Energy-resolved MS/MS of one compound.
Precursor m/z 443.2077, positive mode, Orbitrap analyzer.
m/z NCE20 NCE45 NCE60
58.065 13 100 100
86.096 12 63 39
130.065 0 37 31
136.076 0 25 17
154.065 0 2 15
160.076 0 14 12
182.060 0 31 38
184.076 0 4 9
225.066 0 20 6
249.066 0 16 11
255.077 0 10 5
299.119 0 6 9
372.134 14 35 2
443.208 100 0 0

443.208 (C26H27N4O3+) rules the low-energy spectrum, and 58.065 (C3H8N+) rules the high-energy one.
Ionization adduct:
[M+H]+
Which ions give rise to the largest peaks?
372.134 C22H18N3O3+; 249.066 C15H9N2O2+; 225.066 C13H9N2O2+; 160.076 C10H10NO+; 154.065 C11H8N+; 130.065 C9H8N+; 86.096 C5H12N+; 58.065 C3H8N+
Elemental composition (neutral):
C26H26N4O3
Structural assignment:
COc1ccc2c(c1)c(C1=C(c3c[nH]c4ccccc34)C(=O)NC1=O)cn2CCCN(C)C
